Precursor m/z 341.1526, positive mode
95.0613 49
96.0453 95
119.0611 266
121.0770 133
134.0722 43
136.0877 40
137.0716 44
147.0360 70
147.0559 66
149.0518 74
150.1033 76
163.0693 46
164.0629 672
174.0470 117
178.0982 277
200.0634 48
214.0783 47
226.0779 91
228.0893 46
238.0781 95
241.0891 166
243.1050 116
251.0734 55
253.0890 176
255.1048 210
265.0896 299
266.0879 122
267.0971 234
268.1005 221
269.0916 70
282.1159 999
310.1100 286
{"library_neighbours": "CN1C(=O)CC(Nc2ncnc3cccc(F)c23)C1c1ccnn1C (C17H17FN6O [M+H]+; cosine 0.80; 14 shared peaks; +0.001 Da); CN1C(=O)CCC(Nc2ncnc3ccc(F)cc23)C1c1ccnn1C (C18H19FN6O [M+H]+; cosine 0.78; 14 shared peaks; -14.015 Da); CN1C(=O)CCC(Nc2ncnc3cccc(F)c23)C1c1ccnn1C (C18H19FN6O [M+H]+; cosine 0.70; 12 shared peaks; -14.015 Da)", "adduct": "[M+H]+", "neutral_mass": "340.1448", "formula": "C17H17FN6O", "rdbe": "12", "smiles": "CN1C(=O)CC(Nc2ncnc3ccc(F)cc23)C1c1ccnn1C", "instrument": "Bruker timsTOF Pro 2", "collision_energy": "40 eV", "ccs": "182.3"}
